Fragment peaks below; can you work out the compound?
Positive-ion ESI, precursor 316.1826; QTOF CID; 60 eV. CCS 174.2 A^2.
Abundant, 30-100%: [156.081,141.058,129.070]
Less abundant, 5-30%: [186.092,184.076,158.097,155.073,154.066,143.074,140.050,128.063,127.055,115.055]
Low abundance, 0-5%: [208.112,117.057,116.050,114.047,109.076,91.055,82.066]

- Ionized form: [M+H]+
- Neutral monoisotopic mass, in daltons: 315.1747
- Major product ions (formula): 186.092 C12H12NO+, 156.081 C11H10N+, 143.074 C7H10FNO+, 141.058 C10H7N+, 129.070 C7H10FO+
- Predicted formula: C18H22FN3O
- Predicted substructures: amide, secondary amine, benzene ring, pyridine
- Proposed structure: Cc1ccc2cc(C(=O)N3CCNCC(C)(F)C3)c(C)nc2c1
- Name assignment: 3-(6-fluoro-6-methyl-1,4-diazepane-1-carbonyl)-2,7-dimethylquinoline
